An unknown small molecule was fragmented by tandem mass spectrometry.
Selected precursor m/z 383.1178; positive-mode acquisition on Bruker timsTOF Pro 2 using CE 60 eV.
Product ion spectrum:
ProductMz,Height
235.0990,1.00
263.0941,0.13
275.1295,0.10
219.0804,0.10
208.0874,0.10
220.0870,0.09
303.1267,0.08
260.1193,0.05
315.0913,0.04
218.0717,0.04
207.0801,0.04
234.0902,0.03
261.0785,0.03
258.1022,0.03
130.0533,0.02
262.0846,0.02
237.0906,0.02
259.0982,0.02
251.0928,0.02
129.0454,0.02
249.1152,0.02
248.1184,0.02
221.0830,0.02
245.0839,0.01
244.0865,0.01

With [M+H]+ as the ion type, we get M = 383.1178 - 1.0073 = 382.1105.
Mass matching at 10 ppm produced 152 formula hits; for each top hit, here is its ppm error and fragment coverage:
C12H18N10OS2 -0.3 ppm, 95%
C12H24ClN6O2PS -0.6 ppm, 96%
C10H20FN8O3PS +1.2 ppm, 100%
C19H18N4O3S +1.5 ppm, 100%
C14H13F3N8O2 -2.2 ppm, 96%
Parsimony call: C19H18N4O3S (+1.5 ppm, RDBE 13) beats C10H20FN8O3PS, which covers the fragments equally but needs more heteroatom kinds.
Reading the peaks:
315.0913 C15H15N4O2S+, loss of C4H4O
275.1295 C17H15N4+, loss of C2H4O3S
263.0941 C15H11N4O+, loss of C4H8O2S
261.0785 C15H9N4O+, loss of C4H10O2S
235.0990 C14H11N4+, loss of C5H8O3S
220.0870 C14H10N3+, loss of C5H9NO3S
218.0717 C14H8N3+, loss of C5H11NO3S
Likely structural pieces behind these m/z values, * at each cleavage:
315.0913 *Nc1cccc(Nc2ncnc3ccc(S(C)(=O)=O)cc23)c1
263.0941 *C(=O)Nc1cccc(Nc2ncnc3ccc(*)cc23)c1
261.0785 *C(=O)Nc1cccc(Nc2ncnc3ccc(*)cc23)c1
235.0990 *Nc1cccc(Nc2ncnc3ccc(*)cc23)c1
Spectrum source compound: CS(=O)(=O)c1ccc2ncnc(Nc3cccc(NC(=O)C4CC4)c3)c2c1, C19H18N4O3S.
